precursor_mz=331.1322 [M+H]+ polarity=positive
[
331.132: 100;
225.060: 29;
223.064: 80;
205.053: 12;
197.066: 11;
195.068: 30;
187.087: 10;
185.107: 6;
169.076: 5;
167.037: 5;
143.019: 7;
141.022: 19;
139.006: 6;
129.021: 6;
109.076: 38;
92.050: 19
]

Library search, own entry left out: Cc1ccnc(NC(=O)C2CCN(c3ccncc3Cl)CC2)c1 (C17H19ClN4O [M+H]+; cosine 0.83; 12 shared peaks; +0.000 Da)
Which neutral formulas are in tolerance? C17H19ClN4O (+0.6 ppm), C14H20ClFN4O2 (-2.9 ppm), C18H14N6O (+6.1 ppm), C18H22N2S2 (+7.5 ppm), C12H25ClFN2O3P (-7.9 ppm); 65 CHNOPSFCl formulas within 10 ppm
Molecular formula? C17H19ClN4O
Give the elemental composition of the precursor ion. C17H20ClN4O+
What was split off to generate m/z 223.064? C6H8N2
Compound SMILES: c1nccc(N2CCC(C(=O)Nc3cccc(C)n3)CC2)c1Cl
Which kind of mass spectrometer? Bruker timsTOF Pro 2
CE: 20/40/60 eV combined
CCS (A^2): 181.9
